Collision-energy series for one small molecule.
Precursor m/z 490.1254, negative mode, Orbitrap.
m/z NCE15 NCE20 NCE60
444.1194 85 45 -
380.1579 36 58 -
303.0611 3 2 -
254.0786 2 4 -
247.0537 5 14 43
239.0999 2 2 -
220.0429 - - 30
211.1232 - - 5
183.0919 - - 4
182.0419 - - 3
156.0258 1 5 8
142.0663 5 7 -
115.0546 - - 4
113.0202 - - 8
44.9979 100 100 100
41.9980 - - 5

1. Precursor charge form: [M+HCOO]-
2. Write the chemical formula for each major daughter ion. 444.1194 C22H20F2N3O3S-; 380.1579 C22H20F2N3O-
3. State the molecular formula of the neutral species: C22H21F2N3O3S
4. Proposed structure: CC1=C(c2ccccc2)S(=O)(=O)N=C1N1CCCN(C(=O)c2cc(F)cc(F)c2)CC1
5. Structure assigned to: (3,5-DIFLUOROPHENYL)[4-(4-METHYL-1,1-DIOXIDO-5-PHENYL-3-ISOTHIAZOLYL)-1,4-DIAZEPAN-1-YL]METHANONE
